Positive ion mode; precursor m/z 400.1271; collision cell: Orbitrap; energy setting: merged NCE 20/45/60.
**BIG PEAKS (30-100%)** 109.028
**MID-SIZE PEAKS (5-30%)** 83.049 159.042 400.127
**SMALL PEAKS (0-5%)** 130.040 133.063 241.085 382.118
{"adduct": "[M+H]+", "formula": "C21H16F3N3O2", "precursor_ion": "C21H17F3N3O2+", "rdbe": "14", "smiles": "Cc1occc1C(=O)Nc1nn(Cc2ccc(C(F)(F)F)cc2)c2ccccc12", "name": "NP-G2-044"}
